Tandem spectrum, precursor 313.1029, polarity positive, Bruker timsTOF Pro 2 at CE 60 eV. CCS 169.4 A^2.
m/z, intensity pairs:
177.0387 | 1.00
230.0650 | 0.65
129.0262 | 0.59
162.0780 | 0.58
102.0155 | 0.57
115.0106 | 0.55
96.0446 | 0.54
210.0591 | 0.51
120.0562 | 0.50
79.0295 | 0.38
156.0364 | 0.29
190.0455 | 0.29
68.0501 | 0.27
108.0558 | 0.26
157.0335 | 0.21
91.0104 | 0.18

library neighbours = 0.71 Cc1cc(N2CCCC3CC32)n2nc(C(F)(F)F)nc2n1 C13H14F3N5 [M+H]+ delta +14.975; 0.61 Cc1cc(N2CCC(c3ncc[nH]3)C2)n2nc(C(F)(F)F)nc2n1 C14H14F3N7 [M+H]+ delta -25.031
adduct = [M+H]+
formula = C12H11F3N6O
smiles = Cc1cc(NCc2nocc2C)n2nc(C(F)(F)F)nc2n1
